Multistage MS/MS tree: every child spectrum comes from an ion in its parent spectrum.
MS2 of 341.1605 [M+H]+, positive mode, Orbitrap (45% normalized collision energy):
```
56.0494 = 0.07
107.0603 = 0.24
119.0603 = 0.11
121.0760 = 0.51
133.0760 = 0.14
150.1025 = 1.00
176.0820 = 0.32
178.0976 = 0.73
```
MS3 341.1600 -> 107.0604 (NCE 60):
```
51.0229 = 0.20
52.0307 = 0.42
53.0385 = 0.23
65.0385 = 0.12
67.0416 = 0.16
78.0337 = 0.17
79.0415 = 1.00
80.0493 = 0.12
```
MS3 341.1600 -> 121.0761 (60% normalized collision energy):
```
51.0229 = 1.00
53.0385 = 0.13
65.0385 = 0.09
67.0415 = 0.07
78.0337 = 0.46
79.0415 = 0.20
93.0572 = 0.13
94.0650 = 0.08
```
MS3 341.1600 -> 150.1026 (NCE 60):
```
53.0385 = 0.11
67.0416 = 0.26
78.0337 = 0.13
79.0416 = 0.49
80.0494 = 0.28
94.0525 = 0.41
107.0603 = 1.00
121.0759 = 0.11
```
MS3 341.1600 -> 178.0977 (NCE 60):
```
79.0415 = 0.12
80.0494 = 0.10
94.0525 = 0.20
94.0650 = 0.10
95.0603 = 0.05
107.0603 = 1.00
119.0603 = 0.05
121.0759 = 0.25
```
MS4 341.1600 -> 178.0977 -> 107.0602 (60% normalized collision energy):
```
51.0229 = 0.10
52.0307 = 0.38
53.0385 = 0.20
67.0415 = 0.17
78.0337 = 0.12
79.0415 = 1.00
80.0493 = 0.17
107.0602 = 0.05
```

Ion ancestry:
C18H21N4O3+ -(C12H14N2O3)-> C6H7N2+
C18H21N4O3+ -(C11H12N2O3)-> C7H9N2+
C18H21N4O3+ -(C10H9NO3)-> C8H12N3+
C18H21N4O3+ -(C9H9NO2)-> C9H12N3O+ -(C3H5NO)-> C6H7N2+
Q: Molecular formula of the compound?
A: C18H20N4O3
Q: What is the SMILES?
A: CCOc1ccc(NC(=O)N2CCN(c3cccnc3)C(=O)C2)cc1
